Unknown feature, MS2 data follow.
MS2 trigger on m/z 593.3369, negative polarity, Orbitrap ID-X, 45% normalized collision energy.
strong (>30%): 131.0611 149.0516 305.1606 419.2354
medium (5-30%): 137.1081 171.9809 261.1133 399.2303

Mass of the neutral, [M-H]- basis: 593.3369 + 1.0073 = 594.3442 Da
Neutral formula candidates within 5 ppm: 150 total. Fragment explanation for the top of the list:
C31H43FN8O3 -0.1 ppm, 98%
C24H51N8O5PS +0.2 ppm, 96%
C33H46F4N2O3 -0.5 ppm, 95%
C32H47N6O3P -0.9 ppm, 84%
C23H47FN10O5S +1.0 ppm, 83%
Record: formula C31H43FN8O3; mass accuracy -0.1 ppm; RDBE 14; chosen by fragment support.
Proposed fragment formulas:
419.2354 C24H28FN6-, loss of C7H14N2O3
399.2303 C24H27N6-, loss of C7H15FN2O3
261.1133 C16H13N4-, loss of C15H29FN4O3
137.1081 C8H13N2-, loss of C23H29FN6O3
131.0611 C8H7N2-, loss of C23H35FN6O3
Substructures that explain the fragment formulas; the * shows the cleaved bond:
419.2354 *Cc1ccc(Nc2nc(NCc3ccc(F)cc3)nc(NCC3CCCCC3)n2)cc1
399.2303 *Cc1ccc(Nc2nc(NCc3ccc(*)cc3)nc(NCC3CCCCC3)n2)cc1
Answer: AP-III-a4; C31H43FN8O3; C(=O)(Cc1ccc(Nc2nc(NCc3ccc(F)cc3)nc(NCC3CCCCC3)n2)cc1)NCCOCCOCCN
